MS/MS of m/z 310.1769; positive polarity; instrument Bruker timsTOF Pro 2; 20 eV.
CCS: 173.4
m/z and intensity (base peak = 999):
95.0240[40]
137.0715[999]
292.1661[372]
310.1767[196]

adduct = [M+H]+
formula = C15H23N3O4
smiles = CC(C)n1ccc(C(=O)NCC2(CC(=O)O)CCOCC2)n1
